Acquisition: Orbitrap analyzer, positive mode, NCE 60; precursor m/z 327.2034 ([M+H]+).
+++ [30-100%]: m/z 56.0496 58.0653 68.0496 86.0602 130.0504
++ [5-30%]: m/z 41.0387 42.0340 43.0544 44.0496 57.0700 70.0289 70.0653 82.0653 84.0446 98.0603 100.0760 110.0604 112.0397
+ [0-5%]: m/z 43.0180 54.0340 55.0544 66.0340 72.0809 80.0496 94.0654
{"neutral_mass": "326.1954", "precursor_ion": "C15H27N4O4+", "fragments": "130.0504 C5H8NO3+, 86.0602 C4H8NO+, 84.0446 C4H6NO+, 70.0289 C3H4NO+, 68.0496 C4H6N+, 58.0653 C3H8N+, 56.0496 C3H6N+, 41.0387 C3H5+", "formula": "C15H26N4O4", "rdbe": "5", "groups": "alcohol, carbamate, morpholine", "smiles": "CC(C)CC(C)OC(=O)N1CCOC(Cn2cc(CO)nn2)C1"}
